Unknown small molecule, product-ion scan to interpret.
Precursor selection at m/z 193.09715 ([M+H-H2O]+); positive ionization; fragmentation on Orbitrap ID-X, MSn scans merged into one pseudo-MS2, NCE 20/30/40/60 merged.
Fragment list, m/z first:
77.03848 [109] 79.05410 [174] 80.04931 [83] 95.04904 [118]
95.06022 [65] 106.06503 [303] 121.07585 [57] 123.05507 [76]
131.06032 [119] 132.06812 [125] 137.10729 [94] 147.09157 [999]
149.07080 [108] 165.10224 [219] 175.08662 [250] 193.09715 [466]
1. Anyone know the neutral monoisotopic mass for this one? 210.1004
2. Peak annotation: 175.08662 C10H11N2O+, 165.10224 C9H13N2O+, 149.07080 C8H9N2O+, 147.09157 C9H11N2+, 137.10729 C8H13N2+, 132.06812 C8H8N2+, 131.06032 C8H7N2+, 106.06503 C7H8N+
3. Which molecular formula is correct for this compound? C10H14N2O3
4. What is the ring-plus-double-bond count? 5
5. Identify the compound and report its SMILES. O1CCC(c2nn(C)cc2C(=O)O)CC1
